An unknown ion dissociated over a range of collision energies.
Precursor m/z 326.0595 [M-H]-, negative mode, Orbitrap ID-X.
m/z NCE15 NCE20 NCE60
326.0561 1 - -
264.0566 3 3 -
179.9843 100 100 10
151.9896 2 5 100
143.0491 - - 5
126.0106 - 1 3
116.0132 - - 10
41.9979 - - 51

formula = C18H14ClNO3
smiles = O=C1c2ccccc2CCC1C1(O)C(=O)Nc2ccc(Cl)cc21
